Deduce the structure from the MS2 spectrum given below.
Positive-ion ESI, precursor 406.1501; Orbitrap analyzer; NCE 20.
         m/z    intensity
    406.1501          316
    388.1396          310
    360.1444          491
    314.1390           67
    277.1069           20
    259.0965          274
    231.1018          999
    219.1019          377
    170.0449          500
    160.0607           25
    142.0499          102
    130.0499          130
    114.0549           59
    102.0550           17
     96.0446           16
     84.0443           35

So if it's [M+H]+, the molecule itself is 406.1501 - 1.0073 = 405.1428 Da.
Entry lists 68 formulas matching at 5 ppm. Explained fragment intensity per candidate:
C11H25F2N7O3S2 0.0 ppm, 90%
C13H23N7O6S -0.6 ppm, 99%
C20H23NO8 +1.1 ppm, 100%
C18H25F2NO5S +1.7 ppm, 98%
C16H27F4NO2S2 +2.2 ppm, 90%
Candidate C20H23NO8 preferred (+1.1 ppm, RDBE 10); candidates such as C13H23N7O6S achieve the same coverage only with more heteroatom kinds.
Here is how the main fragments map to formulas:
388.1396 C20H22NO7+, loss of water (H2O)
360.1444 C19H22NO6+, loss of formic acid (or H2O + CO) (CH2O2)
314.1390 C18H20NO4+, loss of C2H4O4
259.0965 C15H15O4+, loss of C5H9NO4
231.1018 C14H15O3+, loss of C6H9NO5
219.1019 C13H15O3+, loss of C7H9NO5
170.0449 C7H8NO4+, loss of C13H16O4
142.0499 C6H8NO3+, loss of C14H16O5
130.0499 C5H8NO3+, loss of C15H16O5
Conclusion: EiM07-16914, C20H23NO8, CCCc1cc(=O)oc2c(C)c(OCC(=O)NC(CCC(=O)O)C(=O)O)ccc12.
